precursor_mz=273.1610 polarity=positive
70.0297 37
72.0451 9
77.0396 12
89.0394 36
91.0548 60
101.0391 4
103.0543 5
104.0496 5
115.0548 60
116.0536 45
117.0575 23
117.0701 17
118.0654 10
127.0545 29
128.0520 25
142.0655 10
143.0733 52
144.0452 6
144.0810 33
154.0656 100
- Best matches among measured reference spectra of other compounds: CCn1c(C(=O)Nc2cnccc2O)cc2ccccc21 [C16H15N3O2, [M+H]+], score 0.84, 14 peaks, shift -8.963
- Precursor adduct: [M+H]+
- Which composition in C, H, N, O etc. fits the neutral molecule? C16H20N2O2
- What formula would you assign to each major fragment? 154.0656 C11H8N+; 144.0810 C10H10N+; 143.0733 C10H9N+; 127.0545 C10H7+; 117.0575 C8H7N+; 115.0548 C9H7+; 77.0396 C6H5+; 70.0297 C3H4NO+
- What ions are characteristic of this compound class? 77.0396 = phenyl
- What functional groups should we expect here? amide; benzene ring; indole; morpholine
- Please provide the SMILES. CCn1c(C(=O)N2CCOCC2C)cc2ccccc21
- Which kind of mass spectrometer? Bruker timsTOF Pro 2
- Collision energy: 60 eV
